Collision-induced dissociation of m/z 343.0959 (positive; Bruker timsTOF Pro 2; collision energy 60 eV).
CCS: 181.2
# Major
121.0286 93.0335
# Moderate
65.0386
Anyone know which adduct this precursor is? [M+H]+
Possible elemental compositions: C17H15ClN4O2 (+0.8 ppm), C14H21ClF2O3S (+5.3 ppm), C9H20Cl2N8S (-6.6 ppm); 104 CHNOPSFCl formulas within 10 ppm
State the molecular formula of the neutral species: C17H15ClN4O2
Q: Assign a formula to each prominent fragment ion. 121.0286 C7H5O2+, 93.0335 C6H5O+, 65.0386 C5H5+
Structural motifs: amide, phenol, nitrile, benzene ring, pyridine, piperazine, aryl chloride
Structure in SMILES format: N#Cc1nc(N2CCN(C(=O)c3cccc(O)c3)CC2)ccc1Cl
